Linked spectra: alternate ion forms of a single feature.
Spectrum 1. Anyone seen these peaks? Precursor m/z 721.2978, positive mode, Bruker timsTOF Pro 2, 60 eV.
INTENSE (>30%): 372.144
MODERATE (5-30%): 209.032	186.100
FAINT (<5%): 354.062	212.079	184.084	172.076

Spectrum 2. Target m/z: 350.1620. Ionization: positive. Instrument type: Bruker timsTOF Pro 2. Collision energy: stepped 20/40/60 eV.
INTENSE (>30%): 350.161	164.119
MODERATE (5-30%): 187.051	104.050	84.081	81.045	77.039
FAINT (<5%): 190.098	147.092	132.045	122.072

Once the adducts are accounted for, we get 349.1543 from 721.2978 as [2M+Na]+; 349.1547 from 350.1620 as [M+H]+.
formula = C19H19N5O2
fragments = from the [2M+Na]+ precursor, 372.144 C19H19N5NaO2+; 186.100 C9H13N3Na+
smiles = O=C(c1nn(-c2ccccc2)cc1O)N1CCCCC1c1ncccn1
